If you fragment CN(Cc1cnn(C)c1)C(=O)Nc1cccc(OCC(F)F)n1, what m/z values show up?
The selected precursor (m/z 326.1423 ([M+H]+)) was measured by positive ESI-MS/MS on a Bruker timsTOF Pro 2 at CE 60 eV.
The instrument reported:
<masses>159.043 106.030 95.061 78.034</masses>
<heights>2 7 100 7</heights>
